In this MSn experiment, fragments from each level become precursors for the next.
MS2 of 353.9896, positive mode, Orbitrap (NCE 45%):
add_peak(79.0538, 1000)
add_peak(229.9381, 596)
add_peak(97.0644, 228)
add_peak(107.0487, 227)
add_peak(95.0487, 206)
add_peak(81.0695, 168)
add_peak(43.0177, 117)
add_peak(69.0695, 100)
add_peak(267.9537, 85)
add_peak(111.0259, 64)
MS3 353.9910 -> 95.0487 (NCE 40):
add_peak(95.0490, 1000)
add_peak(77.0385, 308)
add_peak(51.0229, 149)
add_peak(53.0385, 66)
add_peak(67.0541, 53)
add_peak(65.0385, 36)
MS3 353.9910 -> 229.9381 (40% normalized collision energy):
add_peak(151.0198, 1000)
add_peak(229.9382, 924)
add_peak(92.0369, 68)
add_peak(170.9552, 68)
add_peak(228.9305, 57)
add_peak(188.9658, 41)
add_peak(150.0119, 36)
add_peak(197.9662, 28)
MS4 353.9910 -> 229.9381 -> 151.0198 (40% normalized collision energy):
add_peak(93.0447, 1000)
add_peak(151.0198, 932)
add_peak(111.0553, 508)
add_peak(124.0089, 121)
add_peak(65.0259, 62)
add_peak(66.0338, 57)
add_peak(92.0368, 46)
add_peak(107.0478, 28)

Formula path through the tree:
C13H13BrN3O2S+ -(C7H6BrN3OS)-> C6H7O+
C13H13BrN3O2S+ -(C7H8O2)-> C6H5BrN3S+ -(Br)-> C6H5N3S+
1. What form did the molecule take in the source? [M+H]+
2. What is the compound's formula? C13H12BrN3O2S
3. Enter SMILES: O=C1OC(CSc2nc3ncc(Br)cc3[nH]2)CC12CC2
